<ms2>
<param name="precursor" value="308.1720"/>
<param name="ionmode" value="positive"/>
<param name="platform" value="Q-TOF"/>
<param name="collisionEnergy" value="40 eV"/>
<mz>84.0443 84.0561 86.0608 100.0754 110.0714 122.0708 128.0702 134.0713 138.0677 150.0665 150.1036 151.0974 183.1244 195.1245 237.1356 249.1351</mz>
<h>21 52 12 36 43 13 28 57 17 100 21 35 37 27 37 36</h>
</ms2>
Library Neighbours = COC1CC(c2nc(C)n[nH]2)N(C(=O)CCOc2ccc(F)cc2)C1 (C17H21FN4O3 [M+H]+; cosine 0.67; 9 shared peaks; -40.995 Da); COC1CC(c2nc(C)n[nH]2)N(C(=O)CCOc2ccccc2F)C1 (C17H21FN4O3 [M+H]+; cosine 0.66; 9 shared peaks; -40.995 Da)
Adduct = [M+H]+
Neutral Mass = 307.1644
Candidate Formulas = C14H21N5O3 (+0.9 ppm), C9H22ClN9O (+3.7 ppm), C12H26N3O4P (-4.5 ppm), C14H26FNO3S (+9.7 ppm); 14 CHNOPSFCl formulas within 10 ppm
Formula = C14H21N5O3
Fragments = 150.0665 C7H8N3O+; 134.0713 C7H8N3+; 84.0561 C3H6N3+
Rdbe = 7
Smiles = COC1CC(c2nc(C)n[nH]2)N(C(=O)C2CN(C(C)=O)C2)C1
